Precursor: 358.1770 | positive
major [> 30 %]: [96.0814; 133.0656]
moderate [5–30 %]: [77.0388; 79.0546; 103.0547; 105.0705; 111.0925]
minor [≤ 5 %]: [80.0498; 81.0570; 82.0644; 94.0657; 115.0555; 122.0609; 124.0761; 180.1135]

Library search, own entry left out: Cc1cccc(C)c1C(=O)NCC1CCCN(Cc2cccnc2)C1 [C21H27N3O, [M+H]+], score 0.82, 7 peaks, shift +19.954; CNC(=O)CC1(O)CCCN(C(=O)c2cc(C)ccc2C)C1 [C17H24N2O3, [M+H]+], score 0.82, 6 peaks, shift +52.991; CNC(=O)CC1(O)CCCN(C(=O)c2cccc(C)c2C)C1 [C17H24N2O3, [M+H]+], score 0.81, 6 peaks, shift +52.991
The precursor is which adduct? [M+H]+
Molecular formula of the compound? C19H23N3O4
Total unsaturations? 10
Structural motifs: amide, alcohol, benzene ring, piperidine
Structure, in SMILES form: n1c(C)noc1CC1(O)CCCN(C(=O)Cc2ccc3c(c2)CCO3)C1
MS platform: Bruker timsTOF Pro 2
Energy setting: 60 eV
Collision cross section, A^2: 182.0
